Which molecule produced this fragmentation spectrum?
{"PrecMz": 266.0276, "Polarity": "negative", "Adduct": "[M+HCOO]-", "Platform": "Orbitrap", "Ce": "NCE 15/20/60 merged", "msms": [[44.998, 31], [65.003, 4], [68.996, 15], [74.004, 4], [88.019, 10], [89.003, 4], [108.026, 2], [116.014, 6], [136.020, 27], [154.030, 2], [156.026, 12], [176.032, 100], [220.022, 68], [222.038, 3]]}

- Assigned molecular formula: C8H6F3NO3
- Tentative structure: O=C(O)c1cccn(CC(F)(F)F)c1=O
